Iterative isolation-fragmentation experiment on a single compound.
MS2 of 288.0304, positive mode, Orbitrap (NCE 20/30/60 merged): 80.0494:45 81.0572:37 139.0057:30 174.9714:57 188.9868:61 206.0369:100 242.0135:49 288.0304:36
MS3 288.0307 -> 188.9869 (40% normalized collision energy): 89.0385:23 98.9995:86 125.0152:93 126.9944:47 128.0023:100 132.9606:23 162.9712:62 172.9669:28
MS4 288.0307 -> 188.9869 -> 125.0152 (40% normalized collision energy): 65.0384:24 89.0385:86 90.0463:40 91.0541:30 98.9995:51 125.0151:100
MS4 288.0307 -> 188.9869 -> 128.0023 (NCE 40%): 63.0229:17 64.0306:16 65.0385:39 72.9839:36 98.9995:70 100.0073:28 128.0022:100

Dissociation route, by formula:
C11H12Cl2N3O2+ -(C3H5N3O)-> C8H7Cl2O+ -(CHClO)-> C7H6Cl+
C11H12Cl2N3O2+ -(C3H5N3O)-> C8H7Cl2O+ -(C2H2Cl)-> C6H5ClO+
Q: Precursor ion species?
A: [M+H]+
Q: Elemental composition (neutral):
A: C11H11Cl2N3O2
Q: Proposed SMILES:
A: OCc1cn(CCOc2c(Cl)cccc2Cl)nn1
